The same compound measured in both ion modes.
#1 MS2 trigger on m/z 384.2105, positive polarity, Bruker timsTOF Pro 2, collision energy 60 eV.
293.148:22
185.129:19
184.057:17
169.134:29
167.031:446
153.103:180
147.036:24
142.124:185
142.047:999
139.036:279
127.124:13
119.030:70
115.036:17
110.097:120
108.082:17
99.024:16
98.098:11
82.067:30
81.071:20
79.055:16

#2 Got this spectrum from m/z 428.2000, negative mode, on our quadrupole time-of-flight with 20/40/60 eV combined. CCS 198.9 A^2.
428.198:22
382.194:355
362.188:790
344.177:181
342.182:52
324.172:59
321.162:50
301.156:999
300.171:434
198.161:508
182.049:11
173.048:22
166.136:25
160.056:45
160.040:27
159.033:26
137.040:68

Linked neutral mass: 383.2032 from 384.2105 as [M+H]+; 383.2018 from 428.2000 as [M+HCOO]-
Formula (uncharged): C19H27F2N3O3. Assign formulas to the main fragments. from the [M+HCOO]- precursor, 382.194 C19H26F2N3O3-, 362.188 C19H25FN3O3-, 301.156 C17H21N2O3-, 300.171 C17H22N3O2-, 198.161 C10H20N3O-. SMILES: COCC1(CNC(=O)CC(NC(C)=O)c2c(F)cccc2F)CCNCC1. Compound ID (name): 3-(2,6-difluorophenyl)-3-acetamido-N-{[4-(methoxymethyl)piperidin-4-yl]methyl}propanamide.
